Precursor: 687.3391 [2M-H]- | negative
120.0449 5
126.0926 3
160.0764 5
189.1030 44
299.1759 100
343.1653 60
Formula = C19H24N2O4
Precursor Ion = C38H47N4O8-
Groups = carboxylic acid; amide; benzene ring; pyrrolidine
Smiles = O=C(O)c1cccc(C(=O)NC2CCN(C(=O)C3CCCCC3)C2)c1
Instrument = Bruker timsTOF Pro 2
Collision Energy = 60 eV
Ccs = 267.5
